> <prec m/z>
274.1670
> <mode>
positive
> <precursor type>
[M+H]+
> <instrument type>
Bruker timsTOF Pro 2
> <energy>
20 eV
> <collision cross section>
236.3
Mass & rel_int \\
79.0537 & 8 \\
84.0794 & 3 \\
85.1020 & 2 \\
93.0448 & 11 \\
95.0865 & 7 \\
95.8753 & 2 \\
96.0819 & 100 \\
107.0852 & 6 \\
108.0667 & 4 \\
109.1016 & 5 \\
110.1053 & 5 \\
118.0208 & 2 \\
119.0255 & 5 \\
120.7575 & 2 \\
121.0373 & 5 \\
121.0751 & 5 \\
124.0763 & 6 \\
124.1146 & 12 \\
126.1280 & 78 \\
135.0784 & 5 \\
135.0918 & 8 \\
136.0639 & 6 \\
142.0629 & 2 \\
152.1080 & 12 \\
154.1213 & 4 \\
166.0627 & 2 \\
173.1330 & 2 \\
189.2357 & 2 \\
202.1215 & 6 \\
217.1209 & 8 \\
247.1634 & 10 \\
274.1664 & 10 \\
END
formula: C14H19N5O
smiles: CCC1CCCCCN1C(=O)c1ccc2nnnn2c1
